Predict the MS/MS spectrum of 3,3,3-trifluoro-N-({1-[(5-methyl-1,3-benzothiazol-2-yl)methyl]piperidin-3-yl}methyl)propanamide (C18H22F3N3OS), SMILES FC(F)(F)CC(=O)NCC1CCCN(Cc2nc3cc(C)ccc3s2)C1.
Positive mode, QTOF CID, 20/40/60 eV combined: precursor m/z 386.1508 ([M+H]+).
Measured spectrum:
intense: m/z 237.1215,386.1518
moderate: m/z 110.0969,162.0376
CCS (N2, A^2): 186.8
